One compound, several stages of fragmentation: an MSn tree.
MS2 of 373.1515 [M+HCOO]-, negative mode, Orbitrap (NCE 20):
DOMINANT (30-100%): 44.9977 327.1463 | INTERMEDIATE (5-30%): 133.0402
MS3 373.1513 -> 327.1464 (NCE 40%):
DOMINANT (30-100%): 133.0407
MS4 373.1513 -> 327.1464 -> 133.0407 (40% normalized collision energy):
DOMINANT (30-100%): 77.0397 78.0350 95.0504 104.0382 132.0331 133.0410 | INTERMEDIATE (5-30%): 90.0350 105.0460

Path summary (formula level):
C18H21N4O5- -(CH2O2)-> C17H19N4O3- -(C10H14N2O2)-> C7H5N2O-
State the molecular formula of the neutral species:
C17H20N4O3
2D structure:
Cc1noc(C)c1CCC(=O)NCCn1cc(-c2ccco2)cn1
